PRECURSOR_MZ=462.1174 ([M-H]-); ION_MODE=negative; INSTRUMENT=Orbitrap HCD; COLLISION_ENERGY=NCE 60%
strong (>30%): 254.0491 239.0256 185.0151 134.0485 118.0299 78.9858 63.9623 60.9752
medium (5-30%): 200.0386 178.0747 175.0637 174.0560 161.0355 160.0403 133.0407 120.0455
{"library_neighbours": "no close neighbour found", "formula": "C21H25N3O5S2", "smiles": "COc1ccc(N(C(C)C(=O)NN=Cc2ccc(OC3CSC3)cc2)S(C)(=O)=O)cc1"}
